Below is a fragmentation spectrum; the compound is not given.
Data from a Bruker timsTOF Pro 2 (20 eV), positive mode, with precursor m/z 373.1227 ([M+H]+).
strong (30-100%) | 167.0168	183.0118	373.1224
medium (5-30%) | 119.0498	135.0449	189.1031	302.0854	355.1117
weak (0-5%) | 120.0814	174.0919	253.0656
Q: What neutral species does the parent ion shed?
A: H2O (water) to 355.1117
Q: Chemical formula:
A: C19H20N2O4S
Q: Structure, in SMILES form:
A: Cc1ccc(N2CCC(NS(=O)(=O)c3ccc4c(c3)CCO4)C2=O)cc1
Q: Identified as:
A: N-[1-(4-methylphenyl)-2-oxopyrrolidin-3-yl]-2,3-dihydro-1-benzofuran-5-sulfonamide
